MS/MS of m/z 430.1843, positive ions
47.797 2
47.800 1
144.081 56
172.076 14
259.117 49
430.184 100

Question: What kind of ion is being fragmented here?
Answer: [M+H]+
Question: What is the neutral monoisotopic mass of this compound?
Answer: 429.1776
Question: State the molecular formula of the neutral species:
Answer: C22H22F3N5O
Question: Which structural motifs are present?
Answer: amide; benzene ring; indole; pyrrolidine; pyrimidine; trifluoromethyl
Question: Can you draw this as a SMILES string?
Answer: Cn1cc(CC(=O)N2CC3CN(c4nccc(C(F)(F)F)n4)CC3C2)c2ccccc21
Question: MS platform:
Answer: Orbitrap ID-X
Question: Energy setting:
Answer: NCE 20%
